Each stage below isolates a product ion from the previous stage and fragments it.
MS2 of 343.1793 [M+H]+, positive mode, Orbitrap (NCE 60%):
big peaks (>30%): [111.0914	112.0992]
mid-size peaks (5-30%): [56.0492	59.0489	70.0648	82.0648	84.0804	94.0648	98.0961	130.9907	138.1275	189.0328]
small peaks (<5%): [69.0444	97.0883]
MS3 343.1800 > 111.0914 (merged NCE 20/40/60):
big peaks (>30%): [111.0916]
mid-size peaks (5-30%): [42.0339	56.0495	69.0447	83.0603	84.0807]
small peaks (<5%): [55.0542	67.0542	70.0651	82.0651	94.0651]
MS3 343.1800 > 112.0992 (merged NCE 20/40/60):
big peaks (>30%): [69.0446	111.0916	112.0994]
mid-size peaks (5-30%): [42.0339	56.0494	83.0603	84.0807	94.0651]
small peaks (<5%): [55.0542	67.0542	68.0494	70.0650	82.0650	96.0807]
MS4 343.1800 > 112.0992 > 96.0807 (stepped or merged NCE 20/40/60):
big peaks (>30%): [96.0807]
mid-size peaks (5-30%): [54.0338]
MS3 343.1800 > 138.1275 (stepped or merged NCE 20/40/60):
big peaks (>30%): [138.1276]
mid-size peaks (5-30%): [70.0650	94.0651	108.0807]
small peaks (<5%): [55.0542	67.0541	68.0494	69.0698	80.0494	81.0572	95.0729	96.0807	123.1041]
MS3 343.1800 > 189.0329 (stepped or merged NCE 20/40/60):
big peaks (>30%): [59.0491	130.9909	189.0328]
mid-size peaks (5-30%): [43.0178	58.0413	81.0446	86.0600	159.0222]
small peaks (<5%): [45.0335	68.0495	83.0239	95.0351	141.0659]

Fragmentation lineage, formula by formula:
C15H27N4O3S+ -(C9H16N2O3S)-> C6H11N2+
C15H27N4O3S+ -(C9H15N2O3S)-> C6H12N2+ -(H2N)-> C6H10N+
C15H27N4O3S+ -(C6H11N3O3S)-> C9H16N+
C15H27N4O3S+ -(C9H18N2)-> C6H9N2O3S+
FORMULA: C15H26N4O3S
SMILES: COCCn1cc(S(=O)(=O)N2CC(N3CCCC3)CC2C)cn1
